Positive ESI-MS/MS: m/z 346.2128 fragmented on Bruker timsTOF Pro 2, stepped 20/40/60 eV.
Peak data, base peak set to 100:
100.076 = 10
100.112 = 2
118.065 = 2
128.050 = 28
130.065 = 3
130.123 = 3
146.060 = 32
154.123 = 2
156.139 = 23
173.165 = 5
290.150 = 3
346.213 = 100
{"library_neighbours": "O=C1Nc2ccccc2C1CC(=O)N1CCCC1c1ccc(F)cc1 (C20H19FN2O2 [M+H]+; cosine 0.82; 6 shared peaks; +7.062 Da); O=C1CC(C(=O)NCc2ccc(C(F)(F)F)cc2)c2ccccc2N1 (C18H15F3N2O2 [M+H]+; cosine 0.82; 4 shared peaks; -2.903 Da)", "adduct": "[M+H]+", "formula": "C19H27N3O3", "diagnostic_ions": "100.076 = methylene-morpholinium", "name": "N-{[4-(2-methylpropyl)morpholin-2-yl]methyl}-2-oxo-1,2,3,4-tetrahydroquinoline-4-carboxamide", "smiles": "C1C(CNC(=O)C2CC(=O)Nc3ccccc32)OCCN1CC(C)C"}
